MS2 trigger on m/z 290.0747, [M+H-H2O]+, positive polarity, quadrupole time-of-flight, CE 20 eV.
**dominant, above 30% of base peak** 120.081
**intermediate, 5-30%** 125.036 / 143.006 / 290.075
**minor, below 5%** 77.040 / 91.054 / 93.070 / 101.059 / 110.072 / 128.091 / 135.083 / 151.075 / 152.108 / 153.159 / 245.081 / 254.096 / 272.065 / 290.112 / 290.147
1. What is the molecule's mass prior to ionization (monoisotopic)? 307.0775
2. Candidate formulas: C9H15ClFN7S (-0.8 ppm), C16H15ClFNO2 (+1.5 ppm), C10H18N3O4PS (+7.9 ppm), C10H20Cl2FNO4 (+8.6 ppm), C9H14FN5O4S (+9.6 ppm); 53 CHNOPSFCl formulas within 10 ppm
3. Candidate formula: C16H15ClFNO2
4. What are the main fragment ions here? 152.108 C9H14NO+, 143.006 C7H5ClF+, 120.081 C8H10N+
5. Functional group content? amide; alcohol; benzene ring; aryl fluoride; aryl chloride
6. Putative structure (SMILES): Cc1ccc(CO)cc1NC(=O)Cc1ccc(F)cc1Cl
